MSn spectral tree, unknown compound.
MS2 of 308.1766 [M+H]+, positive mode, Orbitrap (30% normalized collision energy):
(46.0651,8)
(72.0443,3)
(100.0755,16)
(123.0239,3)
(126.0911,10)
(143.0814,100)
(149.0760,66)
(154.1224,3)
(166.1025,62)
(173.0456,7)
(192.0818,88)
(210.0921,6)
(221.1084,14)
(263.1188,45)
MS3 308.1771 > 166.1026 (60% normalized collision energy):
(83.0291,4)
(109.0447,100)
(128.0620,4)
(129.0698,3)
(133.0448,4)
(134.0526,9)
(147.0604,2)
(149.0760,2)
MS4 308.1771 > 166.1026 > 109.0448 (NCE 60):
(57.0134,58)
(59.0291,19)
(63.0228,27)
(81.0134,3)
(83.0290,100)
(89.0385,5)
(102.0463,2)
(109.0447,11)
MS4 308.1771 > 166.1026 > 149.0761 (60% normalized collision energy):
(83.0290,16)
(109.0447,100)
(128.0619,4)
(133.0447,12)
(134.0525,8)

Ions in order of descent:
C16H23FN3O2+ -(C6H10N2O2)-> C10H13FN+ -(C3H7N)-> C7H6F+
C16H23FN3O2+ -(C6H10N2O2)-> C10H13FN+ -(H3N)-> C10H10F+
Question: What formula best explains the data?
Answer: C16H22FN3O2
Question: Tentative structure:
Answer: CN(C)C(=O)CCNC(=O)N1CCCC1c1cccc(F)c1
